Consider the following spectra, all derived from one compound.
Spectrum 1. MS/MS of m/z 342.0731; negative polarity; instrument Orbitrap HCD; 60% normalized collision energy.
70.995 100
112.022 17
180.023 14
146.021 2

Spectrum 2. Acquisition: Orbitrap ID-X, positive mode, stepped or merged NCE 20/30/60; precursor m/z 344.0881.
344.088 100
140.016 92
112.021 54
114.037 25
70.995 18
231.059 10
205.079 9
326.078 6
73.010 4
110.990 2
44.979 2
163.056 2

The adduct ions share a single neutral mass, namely 343.0804 from 342.0731 as [M-H]-, 343.0808 from 344.0881 as [M+H]+.
1. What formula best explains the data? C17H17N3OS2
2. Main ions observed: from the [M+H]+ precursor, 231.059 C12H11N2OS+, 205.079 C11H13N2S+, 140.016 C6H6NOS+, 114.037 C5H8NS+, 112.021 C5H6NS+
3. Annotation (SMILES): Cc1ccc(-c2nc(NC(=O)c3sc(C)nc3C)sc2C)cc1
